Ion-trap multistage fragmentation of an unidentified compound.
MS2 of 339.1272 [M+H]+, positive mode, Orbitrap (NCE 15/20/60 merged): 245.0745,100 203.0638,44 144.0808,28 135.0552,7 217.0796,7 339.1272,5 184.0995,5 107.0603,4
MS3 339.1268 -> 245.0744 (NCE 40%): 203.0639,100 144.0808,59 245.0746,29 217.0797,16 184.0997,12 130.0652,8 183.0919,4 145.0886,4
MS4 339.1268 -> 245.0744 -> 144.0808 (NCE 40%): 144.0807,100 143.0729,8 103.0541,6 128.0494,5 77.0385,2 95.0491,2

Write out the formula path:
C18H19N4OS+ -(C5H6N2)-> C13H13N2OS+
Deduce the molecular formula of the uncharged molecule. C18H18N4OS. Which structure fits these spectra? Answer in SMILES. C(Sc1nc(C)c(C)n1-c1ccccc1)C(=O)Nc1ccccn1.
